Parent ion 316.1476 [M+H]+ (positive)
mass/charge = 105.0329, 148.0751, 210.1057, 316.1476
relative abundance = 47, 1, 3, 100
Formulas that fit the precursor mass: C17H21N3OS (-0.7 ppm), C12H21F4N3S (+3.5 ppm), C14H22FN3O2S (-4.3 ppm); 15 CHNOPSFCl formulas within 5 ppm
Determine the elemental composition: C17H21N3OS
What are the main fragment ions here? 105.0329 C7H5O+
SMILES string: CC(C)c1cnc(N2CCN(C(=O)c3ccccc3)CC2)s1
Known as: 1-benzoyl-4-[5-(propan-2-yl)-1,3-thiazol-2-yl]piperazine
Which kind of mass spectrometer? Orbitrap ID-X
Which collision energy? NCE 20
